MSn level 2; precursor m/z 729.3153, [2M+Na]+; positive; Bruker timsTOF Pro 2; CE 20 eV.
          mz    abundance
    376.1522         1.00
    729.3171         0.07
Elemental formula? C21H23NO4. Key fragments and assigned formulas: 376.1522 C21H23NNaO4+.
